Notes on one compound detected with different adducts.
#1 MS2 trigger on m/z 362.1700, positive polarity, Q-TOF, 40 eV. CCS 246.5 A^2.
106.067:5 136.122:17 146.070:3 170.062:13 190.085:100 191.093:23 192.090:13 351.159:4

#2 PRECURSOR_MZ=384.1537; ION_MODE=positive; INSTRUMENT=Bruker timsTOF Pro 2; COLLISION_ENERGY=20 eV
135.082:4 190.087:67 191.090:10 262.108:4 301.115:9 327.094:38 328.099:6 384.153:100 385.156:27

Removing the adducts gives 361.1627 from 362.1700 as [M+H]+, 361.1645 from 384.1537 as [M+Na]+.
Formula	C18H23N3O5
Fragments	from the [M+Na]+ precursor, 327.094 C15H16N2NaO5+; 301.115 C14H18N2NaO4+; 262.108 C14H16NO4+; 190.087 C11H12NO2+; 135.082 C9H11O+
Smiles	C1COCCN1c1ccc(C(=O)OC(C)C(=O)NC(=O)NC2CC2)cc1
